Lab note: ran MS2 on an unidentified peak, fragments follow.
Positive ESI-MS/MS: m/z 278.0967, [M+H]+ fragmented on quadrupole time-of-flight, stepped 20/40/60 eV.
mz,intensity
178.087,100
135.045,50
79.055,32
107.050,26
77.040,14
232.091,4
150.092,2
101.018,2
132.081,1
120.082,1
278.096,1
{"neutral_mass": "277.0885", "diagnostic_ions": "77.040 = phenyl", "formula": "C13H15N3O2S", "smiles": "Cc1nnc(CN(C)C(C(=O)O)c2ccccc2)s1"}
